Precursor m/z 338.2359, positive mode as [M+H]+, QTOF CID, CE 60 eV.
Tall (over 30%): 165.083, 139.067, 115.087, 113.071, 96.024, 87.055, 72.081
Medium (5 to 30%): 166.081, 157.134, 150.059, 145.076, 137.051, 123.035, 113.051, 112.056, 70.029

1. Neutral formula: C17H28FN5O
2. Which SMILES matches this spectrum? c1ccc(F)c(N2CCN(C(=O)NCCN(CC)C(C)C)CC2)n1
